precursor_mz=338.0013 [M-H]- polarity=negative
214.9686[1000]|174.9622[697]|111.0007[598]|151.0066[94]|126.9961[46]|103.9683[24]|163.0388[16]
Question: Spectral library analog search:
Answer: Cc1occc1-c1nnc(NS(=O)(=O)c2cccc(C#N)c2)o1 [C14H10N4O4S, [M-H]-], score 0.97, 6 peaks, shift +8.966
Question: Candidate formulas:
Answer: C13H10ClN3O4S (+1.5 ppm), C16H7Cl2N5 (+2.1 ppm), C9H8F6NO4P (-2.8 ppm), C11H6FN5O5S (+3.6 ppm), C9H9ClF2N5O3P (-4.1 ppm); 109 CHNOPSFCl formulas within 10 ppm
Question: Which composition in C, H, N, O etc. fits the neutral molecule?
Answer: C13H10ClN3O4S
Question: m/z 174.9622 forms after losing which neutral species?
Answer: C7H5N3O2
Question: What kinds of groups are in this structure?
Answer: sulfonamide, benzene ring, furan, aryl chloride
Question: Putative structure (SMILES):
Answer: Cc1occc1-c1nnc(NS(=O)(=O)c2ccc(Cl)cc2)o1
Question: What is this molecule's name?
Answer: 4-chloro-N-[5-(2-methylfuran-3-yl)-1,3,4-oxadiazol-2-yl]benzene-1-sulfonamide
Question: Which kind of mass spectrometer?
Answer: Bruker timsTOF Pro 2
Question: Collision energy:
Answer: 40 eV
Question: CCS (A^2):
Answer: 174.9
